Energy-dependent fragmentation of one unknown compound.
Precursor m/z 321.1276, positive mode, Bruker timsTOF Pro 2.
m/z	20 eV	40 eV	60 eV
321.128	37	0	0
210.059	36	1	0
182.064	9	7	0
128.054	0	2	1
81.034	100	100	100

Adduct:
[M+H]+
Formula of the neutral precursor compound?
C16H20N2O3S
Q: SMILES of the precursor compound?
CN(Cc1ccco1)C(=O)CSCc1noc2c1CCCC2
